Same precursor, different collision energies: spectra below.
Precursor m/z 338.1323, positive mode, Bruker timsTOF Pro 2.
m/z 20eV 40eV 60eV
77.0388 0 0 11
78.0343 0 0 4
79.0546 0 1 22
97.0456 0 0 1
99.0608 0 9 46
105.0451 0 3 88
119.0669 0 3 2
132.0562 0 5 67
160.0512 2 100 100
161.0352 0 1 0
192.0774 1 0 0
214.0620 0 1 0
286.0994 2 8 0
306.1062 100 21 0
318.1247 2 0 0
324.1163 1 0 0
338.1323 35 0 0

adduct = [M+H]+
fragments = 306.1062 C15H14F2N3O2+, 132.0562 C7H6N3+, 99.0608 C6H8F+, 79.0546 C6H7+, 77.0388 C6H5+
formula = C16H17F2N3O3
smiles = COC(=O)c1cccc2[nH]c(NC(=O)C3CCC(F)(F)CC3)nc12
